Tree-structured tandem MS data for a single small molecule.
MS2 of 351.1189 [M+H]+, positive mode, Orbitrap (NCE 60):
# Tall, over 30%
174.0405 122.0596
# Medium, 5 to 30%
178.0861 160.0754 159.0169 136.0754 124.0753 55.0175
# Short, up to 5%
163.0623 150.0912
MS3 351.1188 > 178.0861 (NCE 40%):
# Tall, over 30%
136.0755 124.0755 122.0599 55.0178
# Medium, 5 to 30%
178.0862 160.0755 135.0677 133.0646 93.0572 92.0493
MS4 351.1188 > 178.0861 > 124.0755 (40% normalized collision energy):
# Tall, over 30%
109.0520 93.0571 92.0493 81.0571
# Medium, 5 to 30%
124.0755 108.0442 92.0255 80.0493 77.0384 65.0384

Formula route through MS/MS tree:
C17H23N2O2S2+ -(C7H11NS2)-> C10H12NO2+ -(C3H2O)-> C7H10NO+
Q: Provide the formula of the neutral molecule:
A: C17H22N2O2S2
Q: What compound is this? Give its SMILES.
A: COc1ccc(NC(=O)CCSc2nc(C(C)(C)C)cs2)cc1
Q: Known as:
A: 3-[(4-tert-butyl-1,3-thiazol-2-yl)sulfanyl]-N-(4-methoxyphenyl)propanamide
